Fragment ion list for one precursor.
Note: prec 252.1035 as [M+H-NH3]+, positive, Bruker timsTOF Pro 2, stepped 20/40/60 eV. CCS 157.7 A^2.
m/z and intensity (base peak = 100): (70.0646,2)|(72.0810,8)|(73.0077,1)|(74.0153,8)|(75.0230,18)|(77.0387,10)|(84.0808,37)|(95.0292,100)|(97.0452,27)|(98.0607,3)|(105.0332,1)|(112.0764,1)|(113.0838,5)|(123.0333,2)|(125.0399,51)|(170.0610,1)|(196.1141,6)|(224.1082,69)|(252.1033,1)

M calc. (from [M+H-NH3]+): 252.1035 + 16.0193 = 268.1228 Da
Of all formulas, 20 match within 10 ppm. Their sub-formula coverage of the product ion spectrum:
C13H17FN2O3 +1.7 ppm, 100%
C7H18FN6O2P +5.5 ppm, 94%
C11H14F2N6 -7.6 ppm, 78%
C8H20N4O4S +8.4 ppm, 89%
Result: C13H17FN2O3 explains the most MS/MS signal at +1.7 ppm, RDBE 6.
Explaining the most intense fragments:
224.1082 C12H15FNO2+, loss of carbon monoxide (CO)
125.0399 C7H6FO+, loss of C6H9NO2
97.0452 C6H6F+, loss of C7H9NO3
95.0292 C6H4F+, loss of C7H11NO3
84.0808 C5H10N+, loss of C8H5FO3
77.0387 C6H5+, loss of C7H10FNO3; phenyl
75.0230 C6H3+, loss of C7H12FNO3
Possible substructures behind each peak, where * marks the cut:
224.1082 *C(C)(C)CNC(=O)COc1cccc(F)c1
125.0399 *COc1cccc(F)c1
97.0452 *c1cccc(F)c1
95.0292 *c1cccc(F)c1
Formula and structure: C13H17FN2O3; CC(C)(CNC(=O)COc1cccc(F)c1)C(N)=O
